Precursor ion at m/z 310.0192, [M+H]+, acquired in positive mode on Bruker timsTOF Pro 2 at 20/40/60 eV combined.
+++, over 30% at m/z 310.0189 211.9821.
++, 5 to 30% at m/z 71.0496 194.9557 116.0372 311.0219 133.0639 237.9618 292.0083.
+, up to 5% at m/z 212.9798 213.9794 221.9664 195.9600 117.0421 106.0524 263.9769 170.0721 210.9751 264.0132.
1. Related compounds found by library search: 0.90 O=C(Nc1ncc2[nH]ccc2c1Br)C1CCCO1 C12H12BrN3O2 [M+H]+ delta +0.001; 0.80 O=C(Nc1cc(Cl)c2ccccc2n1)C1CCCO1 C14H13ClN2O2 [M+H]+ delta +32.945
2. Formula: C12H12BrN3O2
3. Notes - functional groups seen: amide, pyridine, aryl bromide
4. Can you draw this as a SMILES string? c1c[nH]c2nc(NC(=O)C3CCCO3)cc(Br)c12
